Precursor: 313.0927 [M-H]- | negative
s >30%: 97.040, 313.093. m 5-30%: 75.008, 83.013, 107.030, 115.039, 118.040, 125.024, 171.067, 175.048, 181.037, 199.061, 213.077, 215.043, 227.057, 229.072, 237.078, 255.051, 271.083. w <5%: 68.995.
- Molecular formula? C15H14N4O4
- Assign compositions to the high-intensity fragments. 125.024 C6H5O3-, 118.040 C6H4N3-, 83.013 C4H3O2-
- Loss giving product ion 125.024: C9H8N4O
- Molecular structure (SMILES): Cc1cc(=O)c(OCC(=O)NCc2nnc3ccccn23)co1
- Instrument: Orbitrap ID-X
- CE: merged NCE 20/30/60
